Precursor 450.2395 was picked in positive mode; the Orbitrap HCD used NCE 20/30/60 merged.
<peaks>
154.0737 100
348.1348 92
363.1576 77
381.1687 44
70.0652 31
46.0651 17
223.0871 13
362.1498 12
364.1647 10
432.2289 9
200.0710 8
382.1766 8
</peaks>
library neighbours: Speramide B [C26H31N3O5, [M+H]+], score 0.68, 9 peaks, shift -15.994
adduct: [M+H]+
formula: C26H31N3O4
diagnostic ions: 70.0652 = pyrrolinium (proline/pyrrolidine immonium)
class: Indoles and derivatives / Pyrroloindoles
smiles: C=CC(C)(C)C12Nc3c(ccc4c3OC(C)(C)C=C4)C1(O)CC1C(=O)N3CCCC3C(=O)N12
